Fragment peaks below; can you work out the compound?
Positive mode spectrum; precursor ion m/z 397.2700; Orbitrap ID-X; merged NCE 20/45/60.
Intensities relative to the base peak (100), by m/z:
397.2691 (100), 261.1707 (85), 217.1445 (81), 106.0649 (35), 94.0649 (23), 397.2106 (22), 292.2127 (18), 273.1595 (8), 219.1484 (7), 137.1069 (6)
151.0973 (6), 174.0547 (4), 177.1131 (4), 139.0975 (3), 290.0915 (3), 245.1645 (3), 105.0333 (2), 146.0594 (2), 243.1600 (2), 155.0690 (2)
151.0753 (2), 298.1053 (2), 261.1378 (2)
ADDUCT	[M+H]+
FORMULA	C22H32N6O
GROUPS	amide, pyridine, piperidine, pyrimidine
SMILES	CCNc1cc(N2CCCC(CCC(=O)N(C)CCc3ccccn3)C2)ncn1
NAME	3-{1-[6-(ETHYLAMINO)PYRIMIDIN-4-YL]PIPERIDIN-3-YL}-N-METHYL-N-[2-(PYRIDIN-2-YL)ETHYL]PROPANAMIDE
